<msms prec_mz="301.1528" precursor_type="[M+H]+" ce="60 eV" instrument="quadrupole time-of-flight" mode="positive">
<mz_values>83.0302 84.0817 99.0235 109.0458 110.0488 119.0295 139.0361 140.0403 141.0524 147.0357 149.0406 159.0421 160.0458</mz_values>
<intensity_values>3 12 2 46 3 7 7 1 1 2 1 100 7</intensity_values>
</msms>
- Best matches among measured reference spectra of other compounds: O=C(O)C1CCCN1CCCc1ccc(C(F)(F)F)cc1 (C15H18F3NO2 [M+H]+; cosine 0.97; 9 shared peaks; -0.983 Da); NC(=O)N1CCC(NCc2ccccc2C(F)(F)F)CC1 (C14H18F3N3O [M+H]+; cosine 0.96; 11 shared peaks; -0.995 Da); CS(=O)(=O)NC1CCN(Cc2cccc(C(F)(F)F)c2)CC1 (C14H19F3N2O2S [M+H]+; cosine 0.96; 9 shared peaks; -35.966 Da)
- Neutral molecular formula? C15H19F3N2O
- Compound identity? 1-{3-[(methylamino)methyl]pyrrolidin-1-yl}-2-[3-(trifluoromethyl)phenyl]ethan-1-one
- Predicted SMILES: CNCC1CCN(C(=O)Cc2cccc(C(F)(F)F)c2)C1
